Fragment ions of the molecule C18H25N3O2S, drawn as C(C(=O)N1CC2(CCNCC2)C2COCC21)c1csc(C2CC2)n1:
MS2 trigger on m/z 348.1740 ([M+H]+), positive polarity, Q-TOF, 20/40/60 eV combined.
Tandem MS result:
peaks:
  70.996: 63
  108.081: 20
  122.097: 32
  138.037: 541
  154.122: 26
  166.033: 50
  166.123: 68
  183.150: 258
  209.128: 22
  348.175: 999
